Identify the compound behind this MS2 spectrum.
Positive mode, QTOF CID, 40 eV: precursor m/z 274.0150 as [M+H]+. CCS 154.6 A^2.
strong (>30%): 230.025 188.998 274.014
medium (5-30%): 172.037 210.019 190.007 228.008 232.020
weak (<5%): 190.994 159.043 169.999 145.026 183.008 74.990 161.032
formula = C11H6F3NO2S
groups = carboxylic acid, benzene ring, thiazole, trifluoromethyl
name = 2-[4-(trifluoromethyl)phenyl]-1,3-thiazole-5-carboxylic acid
smiles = O=C(O)c1cnc(-c2ccc(C(F)(F)F)cc2)s1
